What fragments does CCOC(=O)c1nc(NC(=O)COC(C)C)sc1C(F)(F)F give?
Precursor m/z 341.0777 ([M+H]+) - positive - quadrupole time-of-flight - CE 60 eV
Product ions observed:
# m/e	Intensity	Annotation
166.9893	1.00
139.9782	0.49
112.9669	0.41
194.9841	0.27	C5H2F3N2OS+
178.9890	0.14	C5H2F3N2S+
119.9721	0.12
206.9844	0.10	C6H2F3N2OS+
168.9848	0.06
